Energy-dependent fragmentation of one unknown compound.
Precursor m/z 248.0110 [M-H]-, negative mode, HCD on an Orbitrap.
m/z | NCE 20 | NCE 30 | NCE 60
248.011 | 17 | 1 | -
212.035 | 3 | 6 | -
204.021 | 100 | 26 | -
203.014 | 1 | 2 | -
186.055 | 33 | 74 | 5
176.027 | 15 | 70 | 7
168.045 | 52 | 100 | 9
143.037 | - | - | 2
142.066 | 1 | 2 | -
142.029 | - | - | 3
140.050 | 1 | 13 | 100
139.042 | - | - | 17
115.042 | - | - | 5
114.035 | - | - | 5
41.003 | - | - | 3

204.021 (C11H7ClNO-) is most intense at low collision energy but is overtaken by 140.050 (C10H6N-) at high collision energy.
Which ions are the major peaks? 204.021 C11H7ClNO-; 176.027 C10H7ClN-; 168.045 C11H6NO-; 140.050 C10H6N-; 139.042 C10H5N-
What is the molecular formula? C12H8ClNO3
Which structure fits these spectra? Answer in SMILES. O=C(O)c1ccc(=O)n(-c2cccc(Cl)c2)c1
